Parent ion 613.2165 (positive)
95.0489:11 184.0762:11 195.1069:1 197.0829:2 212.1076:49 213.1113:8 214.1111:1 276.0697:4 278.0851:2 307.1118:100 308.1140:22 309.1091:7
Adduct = [2M+H]+
Neutral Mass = 306.1038
Formula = C15H18N2O3S
Rdbe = 8
Smiles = CNS(=O)(=O)c1ccc2c(c1)N(C(=O)C1=CCCC1)CC2
Instrument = Bruker timsTOF Pro 2
Collision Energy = stepped 20/40/60 eV
Ccs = 234.4
